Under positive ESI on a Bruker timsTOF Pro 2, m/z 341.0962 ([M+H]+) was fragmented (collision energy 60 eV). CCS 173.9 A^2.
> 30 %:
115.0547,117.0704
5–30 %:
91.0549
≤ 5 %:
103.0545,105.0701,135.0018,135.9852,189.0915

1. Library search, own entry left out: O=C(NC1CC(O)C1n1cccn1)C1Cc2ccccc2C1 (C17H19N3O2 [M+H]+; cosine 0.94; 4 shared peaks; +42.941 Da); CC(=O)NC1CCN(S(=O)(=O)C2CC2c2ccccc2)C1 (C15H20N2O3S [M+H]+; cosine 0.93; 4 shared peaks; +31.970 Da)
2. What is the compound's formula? C18H16N2O3S
3. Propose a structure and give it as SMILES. O=C(OCCn1cnc2ccsc2c1=O)C1(c2ccccc2)CC1
